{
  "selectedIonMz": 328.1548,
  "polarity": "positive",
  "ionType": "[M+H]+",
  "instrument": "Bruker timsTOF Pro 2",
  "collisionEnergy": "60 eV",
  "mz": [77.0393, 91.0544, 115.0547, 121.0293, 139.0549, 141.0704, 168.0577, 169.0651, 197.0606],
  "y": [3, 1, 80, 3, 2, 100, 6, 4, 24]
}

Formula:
C19H21NO4
Any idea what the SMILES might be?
COC1CC(CO)N(C(=O)c2ccc(Oc3ccccc3)cc2)C1
